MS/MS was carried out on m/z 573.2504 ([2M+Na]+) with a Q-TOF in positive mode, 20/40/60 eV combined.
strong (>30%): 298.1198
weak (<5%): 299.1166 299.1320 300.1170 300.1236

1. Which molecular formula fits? C11H21N3O3S
2. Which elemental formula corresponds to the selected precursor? C22H42N6NaO6S2+
3. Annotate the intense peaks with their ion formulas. 298.1198 C11H21N3NaO3S+
4. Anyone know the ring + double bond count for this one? 3
